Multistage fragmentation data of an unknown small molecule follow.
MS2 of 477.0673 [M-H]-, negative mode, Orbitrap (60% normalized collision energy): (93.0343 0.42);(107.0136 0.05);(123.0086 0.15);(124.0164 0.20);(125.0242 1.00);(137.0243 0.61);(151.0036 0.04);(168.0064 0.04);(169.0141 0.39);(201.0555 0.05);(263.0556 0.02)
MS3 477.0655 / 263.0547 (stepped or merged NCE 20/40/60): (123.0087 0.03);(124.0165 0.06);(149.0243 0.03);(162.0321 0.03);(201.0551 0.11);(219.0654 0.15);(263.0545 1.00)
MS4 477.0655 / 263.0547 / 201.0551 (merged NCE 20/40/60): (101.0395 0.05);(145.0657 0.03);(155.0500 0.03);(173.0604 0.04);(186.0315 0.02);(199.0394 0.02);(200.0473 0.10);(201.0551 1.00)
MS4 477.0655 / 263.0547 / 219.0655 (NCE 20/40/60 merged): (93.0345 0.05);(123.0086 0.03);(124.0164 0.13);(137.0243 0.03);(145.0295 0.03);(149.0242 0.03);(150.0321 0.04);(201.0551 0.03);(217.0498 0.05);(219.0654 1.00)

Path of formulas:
C21H17O13-, minus C8H6O7 gives C13H11O6-, minus CO2 gives C12H11O4-
- Which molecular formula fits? C21H18O13
- What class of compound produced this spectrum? Benzenoids > Benzene and substituted derivatives > Benzoic acids and derivatives
- What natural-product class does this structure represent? Shikimates and Phenylpropanoids / Phenolic acids (C6-C1) / Gallotannins
- Identified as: 3,5-Di-O-galloylshikimic acid
- Which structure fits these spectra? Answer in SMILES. O=C(O)C1=CC(OC(=O)c2cc(O)c(O)c(O)c2)C(O)C(OC(=O)c2cc(O)c(O)c(O)c2)C1
